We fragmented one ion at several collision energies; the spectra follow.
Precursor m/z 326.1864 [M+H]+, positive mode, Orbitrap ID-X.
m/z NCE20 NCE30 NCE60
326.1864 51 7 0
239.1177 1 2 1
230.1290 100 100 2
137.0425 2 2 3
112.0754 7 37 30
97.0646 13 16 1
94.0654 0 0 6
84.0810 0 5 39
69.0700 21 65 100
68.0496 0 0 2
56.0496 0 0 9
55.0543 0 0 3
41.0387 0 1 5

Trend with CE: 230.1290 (C13H16N3O+) dominant early, 69.0700 (C5H9+) dominant late.
Fragments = 230.1290 C13H16N3O+, 112.0754 C6H10NO+, 97.0646 C6H9O+, 84.0810 C5H10N+, 69.0700 C5H9+
Formula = C19H23N3O2
Smiles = O=C(C1CCCC1)N1CCC(c2noc(-c3ccccc3)n2)CC1
Name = 1-CYCLOPENTANECARBONYL-4-(5-PHENYL-1,2,4-OXADIAZOL-3-YL)PIPERIDINE
